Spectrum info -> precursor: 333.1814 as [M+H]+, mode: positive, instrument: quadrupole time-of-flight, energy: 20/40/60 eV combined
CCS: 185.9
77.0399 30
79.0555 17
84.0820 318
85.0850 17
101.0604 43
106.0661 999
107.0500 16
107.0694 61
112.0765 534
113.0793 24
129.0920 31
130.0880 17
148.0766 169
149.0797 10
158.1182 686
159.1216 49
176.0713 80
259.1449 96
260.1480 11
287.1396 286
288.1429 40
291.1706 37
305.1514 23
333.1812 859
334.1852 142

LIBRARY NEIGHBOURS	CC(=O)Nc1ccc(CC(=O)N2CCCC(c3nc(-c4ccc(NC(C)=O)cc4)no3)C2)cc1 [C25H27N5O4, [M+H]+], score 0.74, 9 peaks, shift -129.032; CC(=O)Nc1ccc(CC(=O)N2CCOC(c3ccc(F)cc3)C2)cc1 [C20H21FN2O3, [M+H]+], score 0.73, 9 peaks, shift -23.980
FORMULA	C18H24N2O4
FRAGMENTS	287.1396 C16H19N2O3+, 259.1449 C15H19N2O2+, 176.0713 C10H10NO2+, 158.1182 C8H16NO2+, 148.0766 C9H10NO+, 112.0765 C6H10NO+, 106.0661 C7H8N+, 84.0820 C5H10N+
GROUPS	ester, amide, benzene ring, piperidine
SMILES	CCOC(=O)C1CCCN(C(=O)Cc2ccc(NC(C)=O)cc2)C1
